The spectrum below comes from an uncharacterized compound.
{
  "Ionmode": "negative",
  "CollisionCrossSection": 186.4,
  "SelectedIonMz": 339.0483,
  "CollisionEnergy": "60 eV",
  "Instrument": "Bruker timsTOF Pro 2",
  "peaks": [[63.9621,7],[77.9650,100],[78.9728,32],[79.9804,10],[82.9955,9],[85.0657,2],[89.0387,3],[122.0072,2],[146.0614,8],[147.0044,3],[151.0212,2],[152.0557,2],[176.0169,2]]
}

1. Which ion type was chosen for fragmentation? [M-H]-
2. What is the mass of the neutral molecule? 340.0551
3. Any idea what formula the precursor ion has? C14H15N2O4S2-
4. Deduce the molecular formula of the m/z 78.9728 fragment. HNO2S-
5. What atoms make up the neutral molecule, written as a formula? C14H16N2O4S2
6. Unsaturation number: 8
7. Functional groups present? amide; sulfonamide; furan; thiophene
8. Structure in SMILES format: Cc1oc(S(N)(=O)=O)cc1C(=O)N(Cc1cccs1)C1CC1
